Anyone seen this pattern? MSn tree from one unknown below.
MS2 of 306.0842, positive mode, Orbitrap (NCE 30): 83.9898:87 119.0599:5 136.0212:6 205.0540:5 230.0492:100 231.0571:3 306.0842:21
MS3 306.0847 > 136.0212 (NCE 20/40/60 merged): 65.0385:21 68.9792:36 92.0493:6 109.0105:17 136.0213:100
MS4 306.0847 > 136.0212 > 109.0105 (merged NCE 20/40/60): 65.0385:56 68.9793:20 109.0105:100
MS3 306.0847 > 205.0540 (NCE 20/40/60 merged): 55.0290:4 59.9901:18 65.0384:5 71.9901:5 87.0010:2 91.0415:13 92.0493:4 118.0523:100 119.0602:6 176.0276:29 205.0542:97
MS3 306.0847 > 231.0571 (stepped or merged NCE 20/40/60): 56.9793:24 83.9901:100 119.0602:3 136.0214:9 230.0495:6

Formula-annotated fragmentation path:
C13H16N5S2+ -(C3H7S)-> C10H9N5S+
Question: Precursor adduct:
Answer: [M+H]+
Question: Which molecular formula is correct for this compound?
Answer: C13H15N5S2
Question: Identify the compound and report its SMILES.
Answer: CCCSCc1nnc2sc(-c3ccc(C)nc3)nn12
